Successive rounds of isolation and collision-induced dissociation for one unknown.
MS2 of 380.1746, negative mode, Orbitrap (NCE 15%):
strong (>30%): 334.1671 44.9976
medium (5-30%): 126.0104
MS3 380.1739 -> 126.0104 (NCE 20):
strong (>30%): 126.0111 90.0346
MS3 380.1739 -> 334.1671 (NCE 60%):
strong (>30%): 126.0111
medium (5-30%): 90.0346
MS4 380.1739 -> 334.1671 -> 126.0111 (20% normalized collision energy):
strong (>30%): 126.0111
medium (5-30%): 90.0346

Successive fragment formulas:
C19H27ClN3O3- -(CH2O2)-> C18H25ClN3O- -(C12H20N2O)-> C6H5ClN-
1. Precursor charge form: [M+HCOO]-
2. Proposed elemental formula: C18H26ClN3O
3. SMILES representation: O=C(NCC1CCN(C2CCCC2)CC1)Nc1ccccc1Cl
